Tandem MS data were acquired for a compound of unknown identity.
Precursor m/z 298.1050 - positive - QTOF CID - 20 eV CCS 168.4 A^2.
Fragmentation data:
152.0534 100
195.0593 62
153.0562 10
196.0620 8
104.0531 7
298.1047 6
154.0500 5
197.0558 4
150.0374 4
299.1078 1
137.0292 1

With [M+H]+ as the ion type, we get M = 298.1050 - 1.0073 = 297.0977.
How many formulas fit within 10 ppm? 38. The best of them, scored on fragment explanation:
C8H14F3N7S -2.1 ppm, 58%
C13H19N3OS2 +2.6 ppm, 86%
C10H17F2N3O3S +6.2 ppm, 58%
C15H17F2NOS -7.3 ppm, 58%
Looks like C13H19N3OS2 is the answer: fragments fit, +2.6 ppm, RDBE 6.
Candidate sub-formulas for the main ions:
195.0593 C9H11N2OS+, loss of C4H9NS
152.0534 C8H10NS+, loss of C5H10N2OS
150.0374 C8H8NS+, loss of C5H12N2OS
104.0531 C4H10NS+, loss of C9H10N2OS
Substructures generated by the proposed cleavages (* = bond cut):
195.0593 *C(=O)NC(c1nc(C)cs1)C1CC1
152.0534 *C(c1nc(C)cs1)C1CC1
150.0374 *C(c1nc(C)cs1)C1CC1
104.0531 *N1CCSCC1
Best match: C1(C(NC(=O)N2CCSCC2)c2nc(C)cs2)CC1 [C13H19N3OS2]
